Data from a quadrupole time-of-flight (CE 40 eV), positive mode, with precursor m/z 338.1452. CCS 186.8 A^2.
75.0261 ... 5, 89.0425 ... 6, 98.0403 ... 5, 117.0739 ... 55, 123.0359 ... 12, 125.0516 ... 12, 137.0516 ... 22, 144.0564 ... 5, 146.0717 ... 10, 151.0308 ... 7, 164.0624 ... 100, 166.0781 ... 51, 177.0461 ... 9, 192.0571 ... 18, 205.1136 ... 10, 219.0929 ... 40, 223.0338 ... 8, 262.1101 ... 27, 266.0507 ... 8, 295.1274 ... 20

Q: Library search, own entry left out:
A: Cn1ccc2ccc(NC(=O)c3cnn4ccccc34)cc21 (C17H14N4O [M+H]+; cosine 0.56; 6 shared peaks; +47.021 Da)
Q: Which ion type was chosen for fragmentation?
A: [M+H]+
Q: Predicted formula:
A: C15H20FN5OS
Q: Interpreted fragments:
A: 266.0507 C10H9FN5OS+; 262.1101 C12H13FN5O+; 117.0739 C6H13S+
Q: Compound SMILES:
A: CCSC(C(=O)Nc1cc(-n2nnnc2C)ccc1F)C(C)C
